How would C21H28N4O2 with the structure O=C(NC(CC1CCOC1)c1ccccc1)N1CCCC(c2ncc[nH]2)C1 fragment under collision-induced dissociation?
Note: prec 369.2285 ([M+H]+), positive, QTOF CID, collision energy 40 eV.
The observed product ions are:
strong, over 30% at m/z 129.0704 [C10H9+]; 178.0980 [C9H12N3O+].
medium, 5 to 30% at m/z 95.0612 [C5H7N2+]; 115.0547 [C9H7+]; 123.0922 [C7H11N2+]; 131.0860 [C10H11+]; 142.0780 [C11H10+]; 152.1187 [C8H14N3+]; 157.1017 [C12H13+]; 195.1246 [C9H15N4O+].
weak, up to 5% at m/z 91.0548 [C7H7+]; 128.0624 [C10H8+]; 135.0920 [C8H11N2+].
